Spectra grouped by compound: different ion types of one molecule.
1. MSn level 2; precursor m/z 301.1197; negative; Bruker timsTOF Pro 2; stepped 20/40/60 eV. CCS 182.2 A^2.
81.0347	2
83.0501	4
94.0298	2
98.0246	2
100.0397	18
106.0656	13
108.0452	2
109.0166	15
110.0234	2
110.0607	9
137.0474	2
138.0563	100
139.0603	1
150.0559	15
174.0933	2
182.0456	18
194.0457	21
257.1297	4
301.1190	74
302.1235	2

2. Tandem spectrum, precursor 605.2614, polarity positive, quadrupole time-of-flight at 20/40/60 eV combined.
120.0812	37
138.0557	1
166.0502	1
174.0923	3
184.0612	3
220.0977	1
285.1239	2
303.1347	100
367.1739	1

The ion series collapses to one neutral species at 302.1270 from 301.1197 as [M-H]-, 302.1271 from 605.2614 as [2M+H]+.
From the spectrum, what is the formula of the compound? C16H18N2O4. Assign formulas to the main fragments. from the [M-H]- precursor, 194.0457 C9H8NO4-; 182.0456 C8H8NO4-; 138.0563 C7H8NO2-; 109.0166 C5H3NO2-; 100.0397 C4H6NO2-. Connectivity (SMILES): c1(C)ccc(N2CC(C(=O)NC3(C(=O)O)CC3)CC2=O)cc1.
